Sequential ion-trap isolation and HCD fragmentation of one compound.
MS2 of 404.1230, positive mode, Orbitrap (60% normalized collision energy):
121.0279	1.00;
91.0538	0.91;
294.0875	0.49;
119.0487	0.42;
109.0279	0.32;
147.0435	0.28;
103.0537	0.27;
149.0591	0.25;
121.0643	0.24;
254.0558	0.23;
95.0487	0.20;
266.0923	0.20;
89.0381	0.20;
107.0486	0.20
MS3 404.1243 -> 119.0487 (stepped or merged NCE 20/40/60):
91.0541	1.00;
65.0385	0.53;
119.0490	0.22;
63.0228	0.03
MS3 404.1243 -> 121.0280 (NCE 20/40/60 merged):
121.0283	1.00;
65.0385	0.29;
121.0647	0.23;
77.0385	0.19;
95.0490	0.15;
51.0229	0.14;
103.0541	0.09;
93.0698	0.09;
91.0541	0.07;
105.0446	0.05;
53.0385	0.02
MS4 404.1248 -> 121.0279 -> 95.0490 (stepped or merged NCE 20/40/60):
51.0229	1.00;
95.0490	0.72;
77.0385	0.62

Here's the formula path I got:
C22H18N3O5+ -(C14H11N3O4)-> C8H7O+
C22H18N3O5+ -(C15H13N3O3)-> C7H5O2+
1. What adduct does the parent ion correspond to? [M+H]+
2. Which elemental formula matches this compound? C22H17N3O5
3. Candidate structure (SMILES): O=C(Nc1cnn(CC2COc3ccccc3O2)c1)c1cc(=O)c2ccccc2o1
